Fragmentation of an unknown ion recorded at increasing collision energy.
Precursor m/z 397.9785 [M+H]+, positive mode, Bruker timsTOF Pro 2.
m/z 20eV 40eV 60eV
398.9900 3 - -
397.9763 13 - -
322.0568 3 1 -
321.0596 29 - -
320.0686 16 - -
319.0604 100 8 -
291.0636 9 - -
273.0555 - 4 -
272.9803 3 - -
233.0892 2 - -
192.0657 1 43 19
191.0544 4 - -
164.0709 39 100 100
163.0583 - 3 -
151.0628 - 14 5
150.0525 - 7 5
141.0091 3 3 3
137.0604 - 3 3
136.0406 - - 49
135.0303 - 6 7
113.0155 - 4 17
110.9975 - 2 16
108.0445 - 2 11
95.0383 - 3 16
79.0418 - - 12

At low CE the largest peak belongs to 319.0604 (C16H14ClNO4+); by high CE, 164.0709 (C9H10NO2+) is largest.
1. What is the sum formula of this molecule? C16H13BrClNO4
2. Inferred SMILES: c1(Cl)ccc(OCC(=O)Nc2cc3c(cc2Br)OCCO3)cc1
3. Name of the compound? N-(7-bromo-2,3-dihydro-1,4-benzodioxin-6-yl)-2-(4-chlorophenoxy)acetamide
